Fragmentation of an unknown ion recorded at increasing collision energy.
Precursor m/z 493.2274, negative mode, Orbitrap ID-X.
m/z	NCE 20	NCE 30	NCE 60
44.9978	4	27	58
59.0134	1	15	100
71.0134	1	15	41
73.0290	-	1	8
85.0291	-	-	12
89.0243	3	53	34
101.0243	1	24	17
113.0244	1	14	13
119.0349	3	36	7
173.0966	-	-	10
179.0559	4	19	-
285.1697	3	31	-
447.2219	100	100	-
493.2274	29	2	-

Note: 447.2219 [C21H35O10-] is the top peak at low CE, replaced by 59.0134 [C2H3O2-] once the energy is high.
{"adduct": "[M+HCOO]-", "formula": "C21H36O10", "smiles": "CC(C)(OC1OC(CO)C(O)C(O)C1O)C1CCC(O)(CO)C2CC(=O)C(C)(O)C2C1", "name": "Atractyloside A"}
